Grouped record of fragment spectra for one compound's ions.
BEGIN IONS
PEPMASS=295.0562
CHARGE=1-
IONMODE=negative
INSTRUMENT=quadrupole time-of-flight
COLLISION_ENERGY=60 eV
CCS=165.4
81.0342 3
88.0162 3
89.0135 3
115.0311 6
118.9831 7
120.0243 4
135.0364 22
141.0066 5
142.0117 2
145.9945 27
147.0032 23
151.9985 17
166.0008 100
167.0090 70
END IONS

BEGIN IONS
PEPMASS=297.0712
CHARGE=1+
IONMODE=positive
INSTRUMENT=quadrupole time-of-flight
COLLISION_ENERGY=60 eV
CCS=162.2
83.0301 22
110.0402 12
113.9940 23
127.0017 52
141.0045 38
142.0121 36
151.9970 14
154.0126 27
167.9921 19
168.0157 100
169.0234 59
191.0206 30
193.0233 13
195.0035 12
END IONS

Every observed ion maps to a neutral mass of 296.0635 from 295.0562 as [M-H]-; 296.0639 from 297.0712 as [M+H]+.
Formula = C13H13FN2O3S
Fragments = from the [M+H]+ precursor, 191.0206 C10H6FNS+, 169.0234 C7H6FN2S+, 168.0157 C7H5FN2S+, 154.0126 C7H5FNS+, 151.9970 C7H3FNS+
Smiles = O=C(O)C1CC(O)C(Nc2nc3cccc(F)c3s2)C1
